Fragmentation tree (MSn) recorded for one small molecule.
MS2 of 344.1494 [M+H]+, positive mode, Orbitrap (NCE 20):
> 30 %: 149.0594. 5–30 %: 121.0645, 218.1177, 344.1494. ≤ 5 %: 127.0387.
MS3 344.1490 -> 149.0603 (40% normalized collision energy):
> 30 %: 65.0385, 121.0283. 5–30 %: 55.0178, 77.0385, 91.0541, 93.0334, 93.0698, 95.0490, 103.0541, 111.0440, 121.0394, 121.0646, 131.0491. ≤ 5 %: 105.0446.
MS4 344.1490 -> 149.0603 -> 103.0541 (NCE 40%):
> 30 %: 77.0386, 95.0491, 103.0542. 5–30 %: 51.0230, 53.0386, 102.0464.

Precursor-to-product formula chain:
C19H22NO5+ -(C10H13NO3)-> C9H9O2+ -(CH2O2)-> C8H7+
1. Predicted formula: C19H21NO5
2. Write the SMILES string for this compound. CCOc1ccccc1C(=O)N1CCC(Oc2cc(C)oc(=O)c2)C1
